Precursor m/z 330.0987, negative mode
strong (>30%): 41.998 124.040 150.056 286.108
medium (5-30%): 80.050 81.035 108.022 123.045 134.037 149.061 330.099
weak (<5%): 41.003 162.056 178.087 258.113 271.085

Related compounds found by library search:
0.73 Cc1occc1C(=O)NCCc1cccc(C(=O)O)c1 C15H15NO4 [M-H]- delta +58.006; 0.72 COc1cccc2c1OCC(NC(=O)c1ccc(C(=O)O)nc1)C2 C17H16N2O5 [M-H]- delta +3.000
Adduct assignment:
[M-H]-
Formula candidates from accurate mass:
C17H17NO6 (+1.2 ppm), C10H23ClN3O5P (-1.2 ppm), C11H18FN7S2 (+3.2 ppm), C10H20ClF2N5OS (+4.4 ppm); 30 CHNOPSFCl formulas within 5 ppm
Which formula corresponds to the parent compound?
C17H17NO6
Fragment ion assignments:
286.108 C16H16NO4-; 150.056 C8H8NO2-; 124.040 C6H6NO2-; 81.035 C5H5O-; 41.998 CNO-
Deduced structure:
c1cc2c(c(OC)c1)OCC(NC(=O)c1cc(C)c(C(=O)O)o1)C2
Instrument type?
Orbitrap ID-X, MSn scans merged into one pseudo-MS2
Energy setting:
stepped or merged NCE 15/20/40/60
